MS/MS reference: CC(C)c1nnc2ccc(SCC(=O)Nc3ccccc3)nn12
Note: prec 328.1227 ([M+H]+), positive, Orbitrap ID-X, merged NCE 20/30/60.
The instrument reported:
# +++ over 30%
124.0215	163.0980 [C8H11N4+]	328.1228 [C16H18N5OS+]
# ++ 5 to 30%
80.0492	92.0493 [C6H6N+]	93.0572 [C6H7N+]	94.0650 [C6H8N+]	97.0105	138.0373 [C7H8NS+]	166.0323 [C8H8NOS+]
# + up to 5%
95.0483	104.0494 [C7H6N+]
